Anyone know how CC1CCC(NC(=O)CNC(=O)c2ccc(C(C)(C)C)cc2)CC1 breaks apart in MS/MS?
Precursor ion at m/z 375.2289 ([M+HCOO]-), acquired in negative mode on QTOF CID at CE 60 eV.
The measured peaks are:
strong (>30%): 133.1014 172.1130 190.1242
medium (5-30%): 156.0815 167.1174 188.1078 195.1137 216.1029
